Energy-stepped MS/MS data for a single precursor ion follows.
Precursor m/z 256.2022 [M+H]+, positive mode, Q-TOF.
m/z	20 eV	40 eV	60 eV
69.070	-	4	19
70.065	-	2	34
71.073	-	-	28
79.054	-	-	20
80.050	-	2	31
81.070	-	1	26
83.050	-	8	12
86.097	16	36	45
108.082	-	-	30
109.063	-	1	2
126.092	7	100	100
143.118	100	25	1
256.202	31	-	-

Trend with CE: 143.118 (C7H15N2O+) dominant early, 126.092 (C7H12NO+) dominant late.
FORMULA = C13H25N3O2
SMILES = CC(C)(C)C(N)C(=O)N1CCCC(CC(N)=O)C1
